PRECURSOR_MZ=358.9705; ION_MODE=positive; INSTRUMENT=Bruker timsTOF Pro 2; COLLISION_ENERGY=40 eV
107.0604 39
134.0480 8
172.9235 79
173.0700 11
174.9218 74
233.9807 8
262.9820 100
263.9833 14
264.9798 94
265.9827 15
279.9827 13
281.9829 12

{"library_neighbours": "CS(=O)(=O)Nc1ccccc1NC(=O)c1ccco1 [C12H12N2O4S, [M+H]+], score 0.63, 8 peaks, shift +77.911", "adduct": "[M+H]+", "formula": "C12H11BrN2O4S", "fragments": "262.9820 C11H8BrN2O+; 172.9235 C5H2BrO2+; 107.0604 C6H7N2+", "name": "5-bromo-N-(2-methanesulfonamidophenyl)furan-2-carboxamide", "smiles": "CS(=O)(=O)Nc1ccccc1NC(=O)c1ccc(Br)o1"}
